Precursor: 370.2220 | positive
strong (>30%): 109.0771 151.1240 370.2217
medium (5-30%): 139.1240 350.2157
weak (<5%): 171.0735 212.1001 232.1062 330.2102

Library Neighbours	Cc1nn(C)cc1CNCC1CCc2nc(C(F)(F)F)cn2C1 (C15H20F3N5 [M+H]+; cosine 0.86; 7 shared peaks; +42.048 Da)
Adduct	[M+H]+
Neutral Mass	369.2140
Candidate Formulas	C14H32ClN5O4 (+1.2 ppm), C18H26F3N5 (+1.9 ppm), C17H31ClF3N3 (-3.1 ppm), C16H32FNO7 (-4.2 ppm), C15H33ClFN5S (+4.9 ppm); 34 CHNOPSFCl formulas within 10 ppm
Formula	C18H26F3N5
Fragments	350.2157 C18H26F2N5+, 330.2102 C18H25FN5+, 151.1240 C9H15N2+, 139.1240 C8H15N2+, 109.0771 C6H9N2+
Smiles	C1Cc2nc(C(F)(F)F)cn2CC1CNCc1c(C)nn(CCC)c1C
Instrument	Bruker timsTOF Pro 2
Collision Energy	20/40/60 eV combined
Ccs	175.8
